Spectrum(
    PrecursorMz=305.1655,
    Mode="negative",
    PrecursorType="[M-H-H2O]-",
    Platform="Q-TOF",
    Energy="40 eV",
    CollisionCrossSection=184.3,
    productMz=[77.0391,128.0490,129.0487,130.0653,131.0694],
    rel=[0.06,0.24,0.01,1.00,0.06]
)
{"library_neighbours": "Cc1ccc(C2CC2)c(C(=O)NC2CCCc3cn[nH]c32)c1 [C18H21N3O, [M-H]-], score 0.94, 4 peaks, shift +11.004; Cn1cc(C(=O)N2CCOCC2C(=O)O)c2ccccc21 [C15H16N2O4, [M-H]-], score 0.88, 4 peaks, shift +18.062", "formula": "C20H24N2O2", "fragments": "130.0653 C9H8N-; 128.0490 C9H6N-; 77.0391 C6H5-", "groups": "alcohol; urea; benzene ring", "smiles": "C1c2ccccc2C(NC(=O)NCCc2cc(C)cc(C)c2)C1O"}
